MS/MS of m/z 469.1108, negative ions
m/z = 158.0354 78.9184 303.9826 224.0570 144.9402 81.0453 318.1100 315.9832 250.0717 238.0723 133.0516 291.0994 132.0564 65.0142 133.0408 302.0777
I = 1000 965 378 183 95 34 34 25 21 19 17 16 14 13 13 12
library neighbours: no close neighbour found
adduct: [M-H]-
formula: C20H23BrN8O
precursor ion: C20H22BrN8O-
fragments: 318.1100 C16H12N7O-; 303.9826 C11H7BrN5O-; 81.0453 C4H5N2-; 78.9184 Br-
diagnostic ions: 78.9184 = bromide
class: Benzene and substituted derivatives / N-phenylureas
smiles: O=C(Nc1cccc(Nc2ncc(Br)c(NCCc3cnc[nH]3)n2)c1)N1CCCC1
instrument: Orbitrap ID-X
collision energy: NCE 60
